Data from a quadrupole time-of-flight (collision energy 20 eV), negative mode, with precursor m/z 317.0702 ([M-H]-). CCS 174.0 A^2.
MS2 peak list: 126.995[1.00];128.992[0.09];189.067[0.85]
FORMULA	C16H15ClN2O3
SMILES	c1nccc(C(=O)N2CCC(Oc3cccc(Cl)c3)C2)c1O
